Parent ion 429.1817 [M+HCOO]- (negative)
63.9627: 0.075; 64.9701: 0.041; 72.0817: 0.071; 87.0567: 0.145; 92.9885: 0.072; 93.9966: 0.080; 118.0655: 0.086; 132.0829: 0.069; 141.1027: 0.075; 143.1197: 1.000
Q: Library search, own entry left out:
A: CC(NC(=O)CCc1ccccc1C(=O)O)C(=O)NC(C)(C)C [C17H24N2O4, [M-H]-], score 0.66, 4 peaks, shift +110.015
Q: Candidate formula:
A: C17H28N4O4S
Q: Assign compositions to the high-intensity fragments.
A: 143.1197 C7H15N2O-; 118.0655 C8H8N-; 87.0567 C3H7N2O-
Q: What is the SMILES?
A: CNS(=O)(=O)Cc1ccc(CNC(=O)N(C)CC(=O)NC(C)(C)C)cc1
Q: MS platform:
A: Bruker timsTOF Pro 2
Q: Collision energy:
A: 60 eV
Q: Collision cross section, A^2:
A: 195.0
